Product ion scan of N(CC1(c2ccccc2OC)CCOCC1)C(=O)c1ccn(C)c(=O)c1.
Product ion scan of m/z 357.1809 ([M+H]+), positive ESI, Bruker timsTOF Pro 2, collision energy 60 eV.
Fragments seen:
strong (>30%): 91.054 [C7H7+] 109.053 [C6H7NO+] 80.050 [C5H6N+] 153.067 [C7H9N2O2+] 121.065 [C8H9O+]
medium (5-30%): 108.045 [C6H6NO+] 129.070 [C10H9+] 115.055 [C9H7+]
